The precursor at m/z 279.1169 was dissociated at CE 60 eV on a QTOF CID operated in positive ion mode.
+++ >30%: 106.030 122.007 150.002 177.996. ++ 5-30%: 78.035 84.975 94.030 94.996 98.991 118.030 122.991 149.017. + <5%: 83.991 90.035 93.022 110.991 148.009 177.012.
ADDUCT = [M+H]+
FORMULA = C14H18N2O2S
SMILES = CC(C)N(C(=O)c1csc(-c2ccoc2)n1)C(C)C
